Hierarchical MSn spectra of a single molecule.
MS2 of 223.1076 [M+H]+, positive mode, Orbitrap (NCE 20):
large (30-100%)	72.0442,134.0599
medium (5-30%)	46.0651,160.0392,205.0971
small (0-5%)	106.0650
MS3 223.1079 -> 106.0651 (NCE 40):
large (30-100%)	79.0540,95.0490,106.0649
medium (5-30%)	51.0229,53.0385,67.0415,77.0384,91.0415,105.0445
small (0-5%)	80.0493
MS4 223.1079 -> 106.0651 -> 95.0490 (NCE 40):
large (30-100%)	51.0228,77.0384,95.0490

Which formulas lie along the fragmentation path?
C11H15N2O3+ -(C4H7NO3)-> C7H8N+
1. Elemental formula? C11H14N2O3
2. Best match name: 2-[(dimethylcarbamoyl)amino]-5-methylbenzoic acid
3. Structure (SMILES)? Cc1ccc(NC(=O)N(C)C)c(C(=O)O)c1
